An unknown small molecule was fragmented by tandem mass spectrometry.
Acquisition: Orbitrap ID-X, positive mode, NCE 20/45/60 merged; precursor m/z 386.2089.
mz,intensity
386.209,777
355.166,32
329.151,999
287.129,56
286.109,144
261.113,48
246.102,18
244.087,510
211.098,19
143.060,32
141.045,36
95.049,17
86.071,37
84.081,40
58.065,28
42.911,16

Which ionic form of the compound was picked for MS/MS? [M+H]+. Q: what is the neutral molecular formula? C22H23N7. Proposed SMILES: CN1CCN(c2nc(Nc3ccccc3)c3cnn(-c4ccccc4)c3n2)CC1.
